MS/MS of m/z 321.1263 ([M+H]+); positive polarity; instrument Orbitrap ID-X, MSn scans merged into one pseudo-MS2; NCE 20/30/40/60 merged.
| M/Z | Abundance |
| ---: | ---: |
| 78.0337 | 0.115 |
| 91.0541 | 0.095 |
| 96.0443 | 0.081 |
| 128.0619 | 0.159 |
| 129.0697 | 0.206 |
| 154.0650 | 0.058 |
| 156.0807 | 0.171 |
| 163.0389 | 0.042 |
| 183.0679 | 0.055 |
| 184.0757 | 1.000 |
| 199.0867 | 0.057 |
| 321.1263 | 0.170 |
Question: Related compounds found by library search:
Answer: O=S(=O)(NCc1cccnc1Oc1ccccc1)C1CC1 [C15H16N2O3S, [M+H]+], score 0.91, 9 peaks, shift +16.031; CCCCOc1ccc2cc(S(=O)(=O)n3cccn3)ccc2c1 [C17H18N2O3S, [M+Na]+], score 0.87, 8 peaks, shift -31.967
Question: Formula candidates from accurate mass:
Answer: C16H20N2O3S (-1.4 ppm), C10H21N6O2PS (+1.8 ppm), C16H17F5O (-2.9 ppm), C24H16O (-3.4 ppm), C11H23F3N2OS2 (-4.3 ppm); 31 CHNOPSFCl formulas within 5 ppm
Question: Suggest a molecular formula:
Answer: C16H20N2O3S
Question: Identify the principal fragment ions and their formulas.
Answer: 184.0757 C12H10NO+; 156.0807 C11H10N+; 154.0650 C11H8N+; 96.0443 C5H6NO+; 78.0337 C5H4N+
Question: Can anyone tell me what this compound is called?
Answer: N-METHYL-N-[(2-PHENOXYPYRIDIN-3-YL)METHYL]PROPANE-1-SULFONAMIDE
Question: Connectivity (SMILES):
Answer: CCCS(=O)(=O)N(C)Cc1cccnc1Oc1ccccc1
